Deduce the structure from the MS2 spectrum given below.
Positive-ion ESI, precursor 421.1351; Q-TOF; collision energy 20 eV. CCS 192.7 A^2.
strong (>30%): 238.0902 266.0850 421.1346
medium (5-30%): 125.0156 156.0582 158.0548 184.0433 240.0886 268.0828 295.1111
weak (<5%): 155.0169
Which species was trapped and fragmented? [M+H]+. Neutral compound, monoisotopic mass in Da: 420.1274. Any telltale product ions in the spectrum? 125.0156 = chlorobenzyl. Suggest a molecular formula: C21H25ClN2O3S. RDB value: 10. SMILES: Cc1ccc(S(=O)(=O)N2CCC(C(=O)N(C)Cc3cccc(Cl)c3)CC2)cc1. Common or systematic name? N-[(3-chlorophenyl)methyl]-N-methyl-1-(4-methylbenzenesulfonyl)piperidine-4-carboxamide.
